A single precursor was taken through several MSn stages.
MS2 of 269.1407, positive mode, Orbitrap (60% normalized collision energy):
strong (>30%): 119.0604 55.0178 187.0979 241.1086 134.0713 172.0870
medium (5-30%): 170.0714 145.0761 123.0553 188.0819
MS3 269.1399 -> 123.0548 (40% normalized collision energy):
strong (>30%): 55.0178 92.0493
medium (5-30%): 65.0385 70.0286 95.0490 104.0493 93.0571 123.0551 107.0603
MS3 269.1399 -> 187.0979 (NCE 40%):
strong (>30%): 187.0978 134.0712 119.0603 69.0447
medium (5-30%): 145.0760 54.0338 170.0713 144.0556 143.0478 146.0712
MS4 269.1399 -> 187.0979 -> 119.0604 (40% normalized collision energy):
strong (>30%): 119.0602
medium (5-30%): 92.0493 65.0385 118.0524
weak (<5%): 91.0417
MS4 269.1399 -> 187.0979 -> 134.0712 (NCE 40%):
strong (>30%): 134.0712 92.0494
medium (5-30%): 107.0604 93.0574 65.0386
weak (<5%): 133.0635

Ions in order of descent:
C15H17N4O+ -(C9H10N2)-> C6H7N2O+
C15H17N4O+ -(C5H6O)-> C10H11N4+ -(C3H4N2)-> C7H7N2+
C15H17N4O+ -(C5H6O)-> C10H11N4+ -(C3H3N)-> C7H8N3+
ADDUCT	[M+H]+
FORMULA	C15H16N4O
SMILES	c1ccc2c(c1)ncn2CCc1noc(C2CCC2)n1
